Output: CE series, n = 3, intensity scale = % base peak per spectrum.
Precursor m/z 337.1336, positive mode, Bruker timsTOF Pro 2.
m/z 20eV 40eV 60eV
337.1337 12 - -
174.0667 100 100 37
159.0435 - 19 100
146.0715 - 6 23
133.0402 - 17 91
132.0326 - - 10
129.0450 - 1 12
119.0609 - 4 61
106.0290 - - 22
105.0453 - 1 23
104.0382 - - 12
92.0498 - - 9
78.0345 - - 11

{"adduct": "[M+H]+", "fragments": "174.0667 C9H8N3O+; 146.0715 C8H8N3+; 133.0402 C7H5N2O+; 129.0450 C8H5N2+; 119.0609 C7H7N2+; 106.0290 C6H4NO+; 105.0453 C6H5N2+; 104.0382 C6H4N2+", "formula": "C15H20N4O3S", "smiles": "CC1CN(C(=O)c2c[nH]cc2-c2cnn(C)c2)CCS(=O)(=O)C1"}
